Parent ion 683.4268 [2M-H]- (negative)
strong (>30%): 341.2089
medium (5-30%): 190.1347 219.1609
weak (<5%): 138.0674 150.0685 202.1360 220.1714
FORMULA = C18H26N6O
PRECURSOR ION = C36H51N12O2-
FRAGMENTS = 341.2089 C18H25N6O-, 219.1609 C12H19N4-, 190.1347 C11H16N3-
GROUPS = amide, pyrrolidine, pyrazole
SMILES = Cc1[nH]nc(C(=O)N2CC(c3nc(C(C)C)n[nH]3)C(C3CC3)C2)c1C
INSTRUMENT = Bruker timsTOF Pro 2
COLLISION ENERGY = 60 eV
CCS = 269.1
